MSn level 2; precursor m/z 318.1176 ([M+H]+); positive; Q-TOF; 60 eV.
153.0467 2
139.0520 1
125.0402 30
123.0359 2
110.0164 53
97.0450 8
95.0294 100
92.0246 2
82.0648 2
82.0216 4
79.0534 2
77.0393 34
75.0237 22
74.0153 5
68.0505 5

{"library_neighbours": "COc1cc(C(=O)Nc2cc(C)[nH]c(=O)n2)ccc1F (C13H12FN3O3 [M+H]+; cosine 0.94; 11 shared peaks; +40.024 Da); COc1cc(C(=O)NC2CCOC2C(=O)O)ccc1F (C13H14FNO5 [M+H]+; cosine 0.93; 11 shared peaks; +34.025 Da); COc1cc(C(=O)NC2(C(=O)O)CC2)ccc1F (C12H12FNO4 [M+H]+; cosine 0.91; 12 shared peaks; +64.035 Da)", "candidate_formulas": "C14H20FNO4S (+1.9 ppm), C9H15F4N5O3 (-2.5 ppm), C11H19ClF3N3O2 (-4.6 ppm), C10H20FNO9 (-5.9 ppm), C18H12FN5 (+8.4 ppm); 46 CHNOPSFCl formulas within 10 ppm", "formula": "C14H20FNO4S", "fragments": "125.0402 C7H6FO+, 110.0164 C6H3FO+, 95.0294 C6H4F+", "groups": "methoxy; sulfonamide; benzene ring; aryl fluoride", "smiles": "COc1cc(S(=O)(=O)N2CCCC(OC)CC2)ccc1F"}
